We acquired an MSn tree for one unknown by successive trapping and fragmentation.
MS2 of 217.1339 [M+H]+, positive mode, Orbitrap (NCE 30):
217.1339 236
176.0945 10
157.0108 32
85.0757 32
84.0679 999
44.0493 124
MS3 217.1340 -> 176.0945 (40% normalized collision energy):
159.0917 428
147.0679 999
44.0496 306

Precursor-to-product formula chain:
C13H17N2O+ -(C3H5)-> C10H12N2O+
{"formula": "C13H16N2O", "smiles": "c1ccc(C2CC2)c(OCC2=NCCN2)c1", "name": "cirazoline"}
